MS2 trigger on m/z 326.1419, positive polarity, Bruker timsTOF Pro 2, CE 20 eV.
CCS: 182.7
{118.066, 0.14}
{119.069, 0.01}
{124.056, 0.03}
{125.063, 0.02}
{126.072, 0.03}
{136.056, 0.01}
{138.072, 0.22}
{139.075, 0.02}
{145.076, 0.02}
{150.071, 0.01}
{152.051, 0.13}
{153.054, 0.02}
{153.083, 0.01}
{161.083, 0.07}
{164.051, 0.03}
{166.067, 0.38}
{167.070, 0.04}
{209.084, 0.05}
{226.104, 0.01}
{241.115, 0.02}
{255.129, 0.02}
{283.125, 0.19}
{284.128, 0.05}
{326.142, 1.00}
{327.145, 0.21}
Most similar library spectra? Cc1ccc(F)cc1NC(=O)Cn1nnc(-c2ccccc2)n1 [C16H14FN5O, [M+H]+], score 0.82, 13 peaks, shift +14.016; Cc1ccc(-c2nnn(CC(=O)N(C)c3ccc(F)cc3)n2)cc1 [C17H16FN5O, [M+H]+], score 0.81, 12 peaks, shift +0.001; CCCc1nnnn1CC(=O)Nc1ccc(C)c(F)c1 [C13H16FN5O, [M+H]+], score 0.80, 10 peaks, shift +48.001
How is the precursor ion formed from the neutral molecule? [M+H]+
Neutral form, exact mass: 325.1339
Anyone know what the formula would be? C17H16FN5O
What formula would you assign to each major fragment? 166.067 C9H9FNO+, 164.051 C9H7FNO+, 161.083 C8H9N4+, 152.051 C8H7FNO+, 138.072 C8H9FN+, 124.056 C7H7FN+, 118.066 C8H8N+
Proposed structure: Cc1ccc(NC(=O)Cn2nnc(-c3ccccc3C)n2)cc1F
